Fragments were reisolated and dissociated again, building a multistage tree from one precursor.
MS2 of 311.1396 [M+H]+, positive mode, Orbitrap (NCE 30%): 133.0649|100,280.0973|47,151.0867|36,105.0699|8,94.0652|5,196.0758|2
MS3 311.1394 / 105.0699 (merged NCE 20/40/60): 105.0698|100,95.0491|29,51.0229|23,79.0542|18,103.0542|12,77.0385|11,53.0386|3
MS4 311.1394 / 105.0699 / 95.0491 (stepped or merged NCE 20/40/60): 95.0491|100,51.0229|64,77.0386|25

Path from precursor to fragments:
C18H19N2O3+, minus C10H10N2O3 gives C8H9+
formula	C18H18N2O3
smiles	CNC(=O)c1cccc(NC(=O)C2CCOc3ccccc32)c1
